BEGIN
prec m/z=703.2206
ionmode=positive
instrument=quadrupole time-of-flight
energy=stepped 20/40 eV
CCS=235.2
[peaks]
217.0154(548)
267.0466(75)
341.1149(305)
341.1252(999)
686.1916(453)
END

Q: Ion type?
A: [2M+Na]+
Q: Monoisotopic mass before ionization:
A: 340.1147
Q: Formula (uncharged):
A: C15H15F3N4O2
Q: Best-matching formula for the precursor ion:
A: C30H30F6N8NaO4+
Q: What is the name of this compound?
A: rac-(2R,3R)-2-methyl-4-(2-phenyl-2H-1,2,3-triazole-4-carbonyl)-3-(trifluoromethyl)morpholine
Q: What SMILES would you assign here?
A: CC1OCCN(C(=O)c2cnn(-c3ccccc3)n2)C1C(F)(F)F
